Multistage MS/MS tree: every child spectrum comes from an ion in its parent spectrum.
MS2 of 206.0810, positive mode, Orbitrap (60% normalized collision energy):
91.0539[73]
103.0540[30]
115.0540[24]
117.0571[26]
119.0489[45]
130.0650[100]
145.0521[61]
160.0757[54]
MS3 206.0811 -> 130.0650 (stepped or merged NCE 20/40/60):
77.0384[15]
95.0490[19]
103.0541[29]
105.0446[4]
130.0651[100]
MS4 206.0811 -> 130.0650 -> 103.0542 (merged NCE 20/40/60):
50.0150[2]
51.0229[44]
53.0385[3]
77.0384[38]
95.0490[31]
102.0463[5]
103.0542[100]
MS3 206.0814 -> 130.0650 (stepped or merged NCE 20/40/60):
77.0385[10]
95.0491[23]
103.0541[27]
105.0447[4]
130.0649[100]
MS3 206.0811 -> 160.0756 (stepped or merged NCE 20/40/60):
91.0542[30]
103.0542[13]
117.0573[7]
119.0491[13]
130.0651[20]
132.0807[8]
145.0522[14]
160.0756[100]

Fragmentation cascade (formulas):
C11H12NO3+ -(C2H4O3)-> C9H8N+ -(CHN)-> C8H7+
C11H12NO3+ -(CH2O2)-> C10H10NO+
Adduct: [M+H]+
Formula: C11H11NO3
Smiles: O=C(O)CN1CCc2ccccc2C1=O
